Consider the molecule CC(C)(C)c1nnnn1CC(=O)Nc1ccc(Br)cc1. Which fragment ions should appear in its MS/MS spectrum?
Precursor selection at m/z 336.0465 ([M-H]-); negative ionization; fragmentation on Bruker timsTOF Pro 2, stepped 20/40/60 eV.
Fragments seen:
78.919 [301](Br-) 97.077 [71] 99.082 [302] 125.084 [371](C5H9N4-) 139.099 [270](C6H11N4-) 308.041 [152] 336.047 [999](C13H15BrN5O-)
CCS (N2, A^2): 177.4
